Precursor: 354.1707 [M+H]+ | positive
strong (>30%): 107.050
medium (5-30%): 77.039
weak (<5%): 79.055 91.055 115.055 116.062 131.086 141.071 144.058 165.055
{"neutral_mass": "353.1627", "formula": "C21H23NO4", "fragments": "144.058 C10H8O+, 107.050 C7H7O+, 77.039 C6H5+", "diagnostic_ions": "107.050 = hydroxybenzyl, 77.039 = phenyl", "smiles": "Cc1ccccc1C1CC1C(=O)N(C)Cc1ccc(OCC(=O)O)cc1", "instrument": "Bruker timsTOF Pro 2", "collision_energy": "60 eV", "ccs": "188.5"}
